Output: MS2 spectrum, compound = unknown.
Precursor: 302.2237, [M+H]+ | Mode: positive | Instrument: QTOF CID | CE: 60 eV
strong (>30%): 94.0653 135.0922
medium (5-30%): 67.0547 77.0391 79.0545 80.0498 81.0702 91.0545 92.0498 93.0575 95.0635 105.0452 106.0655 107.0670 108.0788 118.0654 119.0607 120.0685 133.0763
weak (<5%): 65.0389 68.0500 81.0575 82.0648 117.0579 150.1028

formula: C18H27N3O
smiles: CC(C)=CC1C(C(=O)NC2CCCc3c2cnn3C)C1(C)C
